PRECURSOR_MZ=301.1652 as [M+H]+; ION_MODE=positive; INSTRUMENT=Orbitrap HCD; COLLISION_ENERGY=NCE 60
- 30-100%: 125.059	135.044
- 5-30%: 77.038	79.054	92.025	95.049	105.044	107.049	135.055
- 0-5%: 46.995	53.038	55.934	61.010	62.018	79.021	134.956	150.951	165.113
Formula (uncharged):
C16H20N4O2
What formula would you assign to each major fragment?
135.044 C8H7O2+; 107.049 C7H7O+; 105.044 C6H5N2+; 95.049 C6H7O+; 79.054 C6H7+; 77.038 C6H5+
SMILES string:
n1nc2n(c1C(C)C)CCN(C(=O)c1cccc(OC)c1)C2
Best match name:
7-(3-METHOXYBENZOYL)-3-(PROPAN-2-YL)-5H,6H,7H,8H-[1,2,4]TRIAZOLO[4,3-A]PYRAZINE
